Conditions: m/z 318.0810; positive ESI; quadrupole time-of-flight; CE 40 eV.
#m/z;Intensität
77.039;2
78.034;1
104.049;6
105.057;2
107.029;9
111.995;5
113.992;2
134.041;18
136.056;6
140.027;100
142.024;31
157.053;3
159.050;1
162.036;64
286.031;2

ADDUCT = [M+H]+
CANDIDATE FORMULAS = C17H11N5S (+0.7 ppm), C16H13ClFN3O (+1.9 ppm), C14H9F2N5O2 (+4.1 ppm), C11H15F4NO3S (+9.0 ppm); 56 CHNOPSFCl formulas within 10 ppm
FORMULA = C16H13ClFN3O
FRAGMENTS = 162.036 C9H5FNO+; 140.027 C7H7ClN+; 136.056 C8H7FN+; 134.041 C8H5FN+; 104.049 C7H6N+
SMILES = O=C(NC(C)c1ccc(Cl)cn1)c1cc2c(F)cccc2[nH]1
